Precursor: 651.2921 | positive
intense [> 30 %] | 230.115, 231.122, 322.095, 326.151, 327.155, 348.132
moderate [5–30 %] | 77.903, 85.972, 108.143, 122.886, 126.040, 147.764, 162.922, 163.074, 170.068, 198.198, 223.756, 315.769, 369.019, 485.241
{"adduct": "[2M+H]+", "neutral_mass": "325.1426", "formula": "C18H19N3O3", "fragments": "326.151 C18H20N3O3+", "rdbe": "11", "instrument": "Bruker timsTOF Pro 2", "collision_energy": "stepped 20/40/60 eV", "ccs": "236.7"}
